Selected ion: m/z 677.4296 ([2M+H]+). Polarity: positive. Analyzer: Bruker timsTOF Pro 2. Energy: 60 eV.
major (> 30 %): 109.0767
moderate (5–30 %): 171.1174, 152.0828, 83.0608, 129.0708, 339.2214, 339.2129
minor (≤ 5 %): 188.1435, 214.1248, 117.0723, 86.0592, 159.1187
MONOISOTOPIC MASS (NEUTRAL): 338.2107. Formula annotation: C20H26N4O. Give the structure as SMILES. C1(CNC(=O)NC(C)c2cnn(C)c2)CC12CCCc1ccccc12.
